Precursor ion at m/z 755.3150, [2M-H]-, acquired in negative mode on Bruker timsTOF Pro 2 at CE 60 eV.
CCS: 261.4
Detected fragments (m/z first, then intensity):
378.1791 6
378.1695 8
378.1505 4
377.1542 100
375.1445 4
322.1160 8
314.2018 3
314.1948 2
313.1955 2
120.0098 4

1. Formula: C19H26N2O4S
2. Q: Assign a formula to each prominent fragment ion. 377.1542 C19H25N2O4S-
3. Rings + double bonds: 8
4. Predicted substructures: amide, sulfonamide, benzene ring, piperidine
5. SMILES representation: C=CCNS(=O)(=O)c1cccc(C(=O)N2CCC(C3CCCO3)CC2)c1
6. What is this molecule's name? 3-[4-(oxolan-2-yl)piperidine-1-carbonyl]-N-(prop-2-en-1-yl)benzene-1-sulfonamide
